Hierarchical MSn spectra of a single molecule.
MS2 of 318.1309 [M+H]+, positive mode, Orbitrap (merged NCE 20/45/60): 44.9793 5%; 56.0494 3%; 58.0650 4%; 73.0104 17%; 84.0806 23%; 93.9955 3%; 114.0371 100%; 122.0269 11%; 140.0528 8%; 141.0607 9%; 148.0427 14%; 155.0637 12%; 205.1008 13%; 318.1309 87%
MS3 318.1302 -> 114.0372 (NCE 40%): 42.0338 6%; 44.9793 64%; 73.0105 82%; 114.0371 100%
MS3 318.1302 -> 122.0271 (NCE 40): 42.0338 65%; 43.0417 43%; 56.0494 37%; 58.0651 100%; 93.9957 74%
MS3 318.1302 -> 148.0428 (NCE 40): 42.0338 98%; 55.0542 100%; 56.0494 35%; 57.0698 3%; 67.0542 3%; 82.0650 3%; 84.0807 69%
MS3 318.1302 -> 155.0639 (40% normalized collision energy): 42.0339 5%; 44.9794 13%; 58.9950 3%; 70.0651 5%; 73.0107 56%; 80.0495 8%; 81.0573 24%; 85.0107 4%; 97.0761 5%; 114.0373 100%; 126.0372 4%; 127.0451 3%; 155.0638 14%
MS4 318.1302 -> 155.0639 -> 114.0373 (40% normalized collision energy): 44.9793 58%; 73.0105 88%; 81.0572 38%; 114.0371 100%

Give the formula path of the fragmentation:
C13H24N3O2S2+ -(C8H16N2O2S)-> C5H8NS+
C13H24N3O2S2+ -(C10H16N2S)-> C3H8NO2S+
C13H24N3O2S2+ -(C8H14N2S)-> C5H10NO2S+
C13H24N3O2S2+ -(C6H13NO2S)-> C7H11N2S+ -(C2H3N)-> C5H8NS+
formula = C13H23N3O2S2
smiles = Cc1nc(C)c(C(C)N(C)S(=O)(=O)N2CCCCC2)s1
